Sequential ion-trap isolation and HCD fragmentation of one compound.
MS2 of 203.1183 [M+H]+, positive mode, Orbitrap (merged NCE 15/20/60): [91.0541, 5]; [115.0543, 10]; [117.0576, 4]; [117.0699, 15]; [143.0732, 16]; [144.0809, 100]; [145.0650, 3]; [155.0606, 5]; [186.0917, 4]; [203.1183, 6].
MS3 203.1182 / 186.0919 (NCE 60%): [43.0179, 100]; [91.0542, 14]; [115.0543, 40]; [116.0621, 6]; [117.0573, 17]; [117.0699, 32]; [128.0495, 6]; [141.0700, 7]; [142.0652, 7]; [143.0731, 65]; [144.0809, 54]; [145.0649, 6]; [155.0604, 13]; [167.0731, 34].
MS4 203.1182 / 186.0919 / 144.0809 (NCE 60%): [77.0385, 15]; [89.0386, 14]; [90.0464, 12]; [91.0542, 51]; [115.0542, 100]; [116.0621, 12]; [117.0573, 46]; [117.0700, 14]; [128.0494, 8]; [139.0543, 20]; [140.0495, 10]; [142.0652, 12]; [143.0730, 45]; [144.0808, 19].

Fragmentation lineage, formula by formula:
C12H15N2O+, minus H3N gives C12H12NO+, minus C2H2O gives C10H10N+
FORMULA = C12H14N2O
NP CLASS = Alkaloids / Tryptophan alkaloids / Simple indole alkaloids
SMILES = [nH]1cc(CCNC(C)=O)c2ccccc12
NAME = N-Acetyltryptamine
REPORTED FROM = Streptomyces xanthophaeus, Streptomyces djakartensis
